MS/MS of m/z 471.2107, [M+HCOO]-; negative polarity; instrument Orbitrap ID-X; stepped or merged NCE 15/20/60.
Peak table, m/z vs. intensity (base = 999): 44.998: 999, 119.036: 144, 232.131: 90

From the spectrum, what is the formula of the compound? C20H26N8O3. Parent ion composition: C21H27N8O5-. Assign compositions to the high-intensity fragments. 232.131 C10H14N7-. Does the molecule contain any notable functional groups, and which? methoxy, urea, benzene ring, piperazine, pyrimidine. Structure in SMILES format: CCn1nnc2c(N3CCN(C(=O)NCc4ccc(OC)c(OC)c4)CC3)ncnc21.
